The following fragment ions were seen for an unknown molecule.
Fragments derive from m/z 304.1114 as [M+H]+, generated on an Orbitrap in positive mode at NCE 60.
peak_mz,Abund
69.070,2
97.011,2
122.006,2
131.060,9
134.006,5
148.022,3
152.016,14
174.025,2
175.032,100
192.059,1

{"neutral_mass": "303.1041", "formula": "C15H17N3O2S", "groups": "carbamate; thiophene", "smiles": "O=C(NCc1nccnc1-c1ccsc1)OC1CCCC1"}
